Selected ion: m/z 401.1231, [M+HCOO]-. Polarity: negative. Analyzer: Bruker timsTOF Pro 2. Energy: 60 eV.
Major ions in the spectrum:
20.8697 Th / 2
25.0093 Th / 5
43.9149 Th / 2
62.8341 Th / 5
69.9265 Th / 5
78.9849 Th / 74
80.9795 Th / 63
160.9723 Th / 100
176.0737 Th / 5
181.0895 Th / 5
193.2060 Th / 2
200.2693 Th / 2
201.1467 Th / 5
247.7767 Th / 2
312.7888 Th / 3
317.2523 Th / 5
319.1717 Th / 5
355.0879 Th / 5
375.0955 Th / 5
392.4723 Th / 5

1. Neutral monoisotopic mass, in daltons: 356.1228
2. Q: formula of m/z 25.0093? C2H-
3. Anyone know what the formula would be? C16H24N2O3S2
4. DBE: 6
5. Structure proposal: CS(=O)(=O)c1ccc(CNC(=O)N2CCC(C3CCCC3)C2)s1
